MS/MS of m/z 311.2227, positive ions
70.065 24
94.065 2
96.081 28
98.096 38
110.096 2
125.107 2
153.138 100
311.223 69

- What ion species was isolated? [M+H]+
- Identify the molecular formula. C19H26N4
- Which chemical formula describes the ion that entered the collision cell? C19H27N4+
- Exercise: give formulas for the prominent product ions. 153.138 C9H17N2+; 98.096 C6H12N+; 96.081 C6H10N+; 70.065 C4H8N+
- Proposed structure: CN1CCC(N2CC(n3c(C4CC4)nc4ccccc43)C2)CC1
- Instrument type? Orbitrap ID-X
- CE: NCE 20
